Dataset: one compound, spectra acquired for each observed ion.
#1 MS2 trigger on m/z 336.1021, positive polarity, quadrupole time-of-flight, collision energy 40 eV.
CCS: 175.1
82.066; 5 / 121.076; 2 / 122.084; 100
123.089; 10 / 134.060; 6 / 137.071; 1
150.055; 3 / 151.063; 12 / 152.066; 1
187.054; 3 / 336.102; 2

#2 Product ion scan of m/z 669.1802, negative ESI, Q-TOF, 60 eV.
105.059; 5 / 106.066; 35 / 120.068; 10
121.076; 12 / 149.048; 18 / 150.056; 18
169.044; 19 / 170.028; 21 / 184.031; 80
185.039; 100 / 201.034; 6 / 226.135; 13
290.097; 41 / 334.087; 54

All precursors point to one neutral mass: 335.0948 from 336.1021 as [M+H]+, 335.0937 from 669.1802 as [2M-H]-.
{"formula": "C15H17N3O4S", "fragments": "from the [2M-H]- precursor, 290.097 C14H16N3O2S-; 185.039 C7H9N2O2S-; 170.028 C7H8NO2S-; 169.044 C7H9N2OS-; 106.066 C7H8N-", "smiles": "CN(c1ccc(C(=O)O)cc1)S(=O)(=O)c1cnc2n1CCCC2"}
